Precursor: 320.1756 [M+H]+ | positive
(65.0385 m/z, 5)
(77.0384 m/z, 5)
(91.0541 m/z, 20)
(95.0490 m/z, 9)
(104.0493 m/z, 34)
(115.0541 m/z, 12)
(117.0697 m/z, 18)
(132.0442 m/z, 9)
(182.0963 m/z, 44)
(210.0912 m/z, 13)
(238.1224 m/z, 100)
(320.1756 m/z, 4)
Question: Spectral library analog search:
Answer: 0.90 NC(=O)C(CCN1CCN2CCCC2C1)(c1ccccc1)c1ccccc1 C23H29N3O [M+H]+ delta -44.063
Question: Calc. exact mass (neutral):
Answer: 319.1685
Question: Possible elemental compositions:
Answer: C20H21N3O (-0.4 ppm), C14H26ClF4N (-2.1 ppm), C8H24F2N7O2P (-4.4 ppm), C13H18FN9 (+4.4 ppm); 11 CHNOPSFCl formulas within 5 ppm
Question: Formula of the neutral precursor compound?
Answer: C20H21N3O
Question: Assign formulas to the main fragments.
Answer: 238.1224 C16H16NO+; 210.0912 C14H12NO+; 182.0963 C13H12N+; 132.0442 C8H6NO+; 104.0493 C7H6N+
Question: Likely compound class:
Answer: Benzenoids > Benzene and substituted derivatives > Diphenylmethanes
Question: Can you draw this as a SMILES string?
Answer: Cc1nccn1CCC(C(N)=O)(c1ccccc1)c1ccccc1
Question: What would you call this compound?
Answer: Imidafenacin
Question: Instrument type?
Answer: Orbitrap ID-X, MSn scans merged into one pseudo-MS2
Question: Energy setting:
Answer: stepped or merged NCE 15/20/30/40/60
